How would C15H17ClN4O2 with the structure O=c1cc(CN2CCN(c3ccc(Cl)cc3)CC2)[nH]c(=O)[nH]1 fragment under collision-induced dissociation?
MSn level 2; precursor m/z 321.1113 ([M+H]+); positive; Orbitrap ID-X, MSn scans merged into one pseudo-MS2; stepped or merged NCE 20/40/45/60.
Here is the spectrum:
ABUNDANT: 321.111 [C15H18ClN4O2+]	154.042 [C8H9ClN+]
LESS ABUNDANT: 118.065 [C8H8N+]	194.060	138.010 [C7H5ClN+]	70.065 [C4H8N+]	139.018	119.073 [C8H9N+]	91.054	196.076	209.084 [C11H14ClN2+]	166.042 [C9H9ClN+]	139.006	151.050 [C7H7N2O2+]	75.023 [C6H3+]	304.085 [C15H15ClN3O2+]
